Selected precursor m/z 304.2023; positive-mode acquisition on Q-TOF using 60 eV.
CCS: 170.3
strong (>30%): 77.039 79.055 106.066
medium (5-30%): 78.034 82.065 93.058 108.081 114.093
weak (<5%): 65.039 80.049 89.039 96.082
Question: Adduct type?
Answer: [M+H]+
Question: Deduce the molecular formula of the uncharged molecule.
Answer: C17H25N3O2
Question: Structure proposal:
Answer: Cc1ncccc1CN1CCC(C(O)C(=O)NC2CC2)CC1
